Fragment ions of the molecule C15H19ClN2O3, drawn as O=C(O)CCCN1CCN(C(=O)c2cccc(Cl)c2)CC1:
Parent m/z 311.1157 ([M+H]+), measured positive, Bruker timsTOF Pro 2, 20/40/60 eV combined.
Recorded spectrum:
mz	intensity %
75.0240	5
111.0004	62
138.9957	83
182.0372	6
208.0528	6
268.0740	9
293.1056	8
311.1162	100
CCS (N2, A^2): 176.9
